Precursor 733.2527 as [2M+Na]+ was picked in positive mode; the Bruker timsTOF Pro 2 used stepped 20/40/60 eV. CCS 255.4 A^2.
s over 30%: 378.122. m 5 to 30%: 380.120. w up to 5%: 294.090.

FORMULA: C14H21N5O4S
